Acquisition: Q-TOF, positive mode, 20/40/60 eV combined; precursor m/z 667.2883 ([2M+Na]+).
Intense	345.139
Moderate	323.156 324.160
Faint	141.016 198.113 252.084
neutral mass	322.1493
precursor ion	C34H40F4N4NaO4+
fragments	345.139 C17H20F2N2NaO2+
formula	C17H20F2N2O2
rdbe	8
groups	amide, benzene ring, piperidine, aryl fluoride
smiles	c1(C(=O)N2CCCC(C(=O)NCC3CC3)C2)cc(F)cc(F)c1
name	N-(cyclopropylmethyl)-1-(3,5-difluorobenzoyl)piperidine-3-carboxamide
